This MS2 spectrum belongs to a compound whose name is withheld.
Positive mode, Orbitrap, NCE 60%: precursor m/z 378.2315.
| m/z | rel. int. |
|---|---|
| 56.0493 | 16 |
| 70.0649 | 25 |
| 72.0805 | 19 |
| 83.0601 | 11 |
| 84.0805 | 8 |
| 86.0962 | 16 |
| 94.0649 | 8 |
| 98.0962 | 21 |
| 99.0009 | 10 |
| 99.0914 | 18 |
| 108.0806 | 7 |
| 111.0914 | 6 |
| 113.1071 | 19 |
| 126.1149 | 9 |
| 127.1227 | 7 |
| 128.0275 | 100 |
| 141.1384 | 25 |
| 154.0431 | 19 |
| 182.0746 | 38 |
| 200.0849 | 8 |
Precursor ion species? [M+H]+
Predicted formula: C19H31N5OS
Output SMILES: C1CN(CC#CCOC2CCN(c3nnc(C)s3)CC2)CCN1C(C)C
